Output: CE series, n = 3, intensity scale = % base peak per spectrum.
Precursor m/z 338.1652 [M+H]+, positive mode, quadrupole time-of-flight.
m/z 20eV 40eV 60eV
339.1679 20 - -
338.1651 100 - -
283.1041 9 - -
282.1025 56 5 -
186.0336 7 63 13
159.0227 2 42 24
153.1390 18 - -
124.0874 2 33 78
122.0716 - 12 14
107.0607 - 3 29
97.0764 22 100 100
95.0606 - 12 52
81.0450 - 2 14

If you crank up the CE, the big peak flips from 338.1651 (C15H24N5O2S+) to 97.0764 (C5H9N2+).
{"fragments": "282.1025 C11H16N5O2S+; 153.1390 C9H17N2+; 124.0874 C6H10N3+; 122.0716 C6H8N3+; 107.0607 C6H7N2+; 97.0764 C5H9N2+; 95.0606 C5H7N2+", "formula": "C15H23N5O2S", "smiles": "Cc1cc(C)nc(NS(=O)(=O)c2c(C)nn(C(C)(C)C)c2C)n1"}
